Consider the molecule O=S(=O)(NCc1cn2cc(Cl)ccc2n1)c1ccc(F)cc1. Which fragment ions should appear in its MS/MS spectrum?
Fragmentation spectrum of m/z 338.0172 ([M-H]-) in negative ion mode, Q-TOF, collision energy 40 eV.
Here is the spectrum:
95.031 (68), 110.043 (19), 111.025 (5), 115.029 (2), 151.007 (45), 158.992 (69), 174.004 (100), 225.984 (6), 338.016 (8)
